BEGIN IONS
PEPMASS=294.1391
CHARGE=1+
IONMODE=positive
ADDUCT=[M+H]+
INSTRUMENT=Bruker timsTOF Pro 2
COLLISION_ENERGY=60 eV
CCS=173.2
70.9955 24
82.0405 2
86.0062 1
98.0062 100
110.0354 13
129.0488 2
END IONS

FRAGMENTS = 110.0354 C4H4N3O+; 98.0062 C4H4NS+
FORMULA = C13H19N5OS
RDBE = 7
GROUPS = urea, pyrazole, thiazole
SMILES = CN(Cc1cscn1)C(=O)Nc1cnn(C(C)(C)C)c1
